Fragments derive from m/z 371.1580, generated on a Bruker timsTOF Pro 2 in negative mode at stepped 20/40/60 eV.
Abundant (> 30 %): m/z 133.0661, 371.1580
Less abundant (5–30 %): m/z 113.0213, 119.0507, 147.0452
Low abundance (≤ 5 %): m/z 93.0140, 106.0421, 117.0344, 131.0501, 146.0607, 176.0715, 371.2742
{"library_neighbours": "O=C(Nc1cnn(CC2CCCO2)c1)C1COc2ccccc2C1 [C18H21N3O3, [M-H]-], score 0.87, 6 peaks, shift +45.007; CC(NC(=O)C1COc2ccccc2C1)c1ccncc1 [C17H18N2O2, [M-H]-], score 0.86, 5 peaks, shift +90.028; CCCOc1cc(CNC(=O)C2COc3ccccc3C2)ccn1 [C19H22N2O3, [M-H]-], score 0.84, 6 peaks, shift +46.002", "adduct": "[M-H]-", "formula": "C21H22F2N2O2", "smiles": "CN1CCC(NC(=O)C2COc3ccccc3C2)C1c1ccc(F)c(F)c1"}
